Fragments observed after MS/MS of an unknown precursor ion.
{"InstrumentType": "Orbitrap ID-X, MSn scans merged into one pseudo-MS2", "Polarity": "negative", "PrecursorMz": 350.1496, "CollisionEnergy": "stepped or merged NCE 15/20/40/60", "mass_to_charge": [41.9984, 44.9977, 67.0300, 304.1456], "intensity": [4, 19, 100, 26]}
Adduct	[M+HCOO]-
Neutral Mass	305.1528
Precursor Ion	C20H20N3O3-
Fragments	304.1456 C19H18N3O-, 67.0300 C3H3N2-, 41.9984 CNO-
Diagnostic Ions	41.9984 = cyanate
Formula	C19H19N3O
Rdbe	12
Groups	amide, benzene ring, imidazole
Smiles	O=C(NCCCn1ccnc1)c1ccc(-c2ccccc2)cc1
